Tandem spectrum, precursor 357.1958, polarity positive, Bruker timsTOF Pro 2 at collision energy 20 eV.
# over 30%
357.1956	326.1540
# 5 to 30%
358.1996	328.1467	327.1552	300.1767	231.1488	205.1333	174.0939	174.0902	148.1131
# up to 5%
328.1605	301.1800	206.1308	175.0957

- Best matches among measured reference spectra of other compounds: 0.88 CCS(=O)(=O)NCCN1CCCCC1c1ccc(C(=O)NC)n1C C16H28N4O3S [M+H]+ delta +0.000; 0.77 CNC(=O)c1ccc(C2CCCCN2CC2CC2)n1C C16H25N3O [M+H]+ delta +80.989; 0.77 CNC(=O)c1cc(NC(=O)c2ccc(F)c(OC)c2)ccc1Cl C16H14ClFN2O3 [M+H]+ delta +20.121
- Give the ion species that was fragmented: [M+H]+
- Possible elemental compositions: C16H28N4O3S (+0.9 ppm), C9H22F6N8 (+3.8 ppm), C17H29N2O4P (+5.7 ppm); 47 CHNOPSFCl formulas within 10 ppm
- Which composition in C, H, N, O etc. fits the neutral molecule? C16H28N4O3S
- What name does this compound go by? 5-[1-(3-methanesulfonamidopropyl)piperidin-2-yl]-N,1-dimethyl-1H-pyrrole-2-carboxamide
- Resolved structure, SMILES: CNC(=O)c1ccc(C2CCCCN2CCCNS(C)(=O)=O)n1C
